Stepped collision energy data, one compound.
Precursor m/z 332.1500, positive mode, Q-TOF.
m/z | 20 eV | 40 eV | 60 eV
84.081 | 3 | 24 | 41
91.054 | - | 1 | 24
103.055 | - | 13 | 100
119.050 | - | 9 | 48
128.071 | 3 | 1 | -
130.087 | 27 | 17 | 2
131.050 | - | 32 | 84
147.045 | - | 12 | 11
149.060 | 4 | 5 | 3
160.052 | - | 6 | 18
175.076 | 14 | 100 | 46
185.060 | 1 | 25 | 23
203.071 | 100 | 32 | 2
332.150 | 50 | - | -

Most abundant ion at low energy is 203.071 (C12H11O3+); at high energy it is 103.055 (C8H7+).
What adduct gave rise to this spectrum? [M+H]+. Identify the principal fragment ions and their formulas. 203.071 C12H11O3+, 185.060 C12H9O2+, 175.076 C11H11O2+, 160.052 C10H8O2+, 147.045 C9H7O2+, 131.050 C9H7O+, 130.087 C6H12NO2+, 119.050 C8H7O+. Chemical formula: C18H21NO5. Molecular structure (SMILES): O=C(O)C1CCCCN1C(=O)C1CC1c1ccc2c(c1)OCCO2.
